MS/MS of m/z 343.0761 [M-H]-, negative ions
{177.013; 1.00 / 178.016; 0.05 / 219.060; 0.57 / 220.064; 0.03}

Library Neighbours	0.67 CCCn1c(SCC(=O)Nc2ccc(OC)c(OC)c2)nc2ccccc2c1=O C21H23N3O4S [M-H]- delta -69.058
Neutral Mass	344.0831
Formula	C17H16N2O4S
Smiles	CC1CCc2c(sc3ncn(Cc4cc(C(=O)O)co4)c(=O)c23)C1
Instrument	Bruker timsTOF Pro 2
Collision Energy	60 eV
Ccs	204.8
